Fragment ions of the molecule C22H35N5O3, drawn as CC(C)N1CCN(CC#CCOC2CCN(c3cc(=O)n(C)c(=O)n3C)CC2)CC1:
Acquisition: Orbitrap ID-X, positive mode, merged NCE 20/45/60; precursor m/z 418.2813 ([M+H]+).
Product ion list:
MZ,height [%],annotation
56.049,5,C3H6N+
70.065,10,C4H8N+
72.081,8,C4H10N+
84.081,6,C5H10N+
86.096,6,C5H12N+
98.096,6,C6H12N+
99.091,15,C5H11N2+
113.107,6,C6H13N2+
141.138,19,C8H17N2+
148.112,10,C10H14N+
376.234,16,C19H30N5O3+
418.281,100,C22H36N5O3+
